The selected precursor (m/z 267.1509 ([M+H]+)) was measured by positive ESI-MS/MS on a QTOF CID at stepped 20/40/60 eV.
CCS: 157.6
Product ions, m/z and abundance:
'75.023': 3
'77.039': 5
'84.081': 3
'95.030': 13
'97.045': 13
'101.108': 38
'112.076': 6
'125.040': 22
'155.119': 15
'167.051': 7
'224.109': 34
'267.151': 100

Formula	C14H19FN2O2
Smiles	O=C(CCOc1ccccc1F)N1CCCNCC1
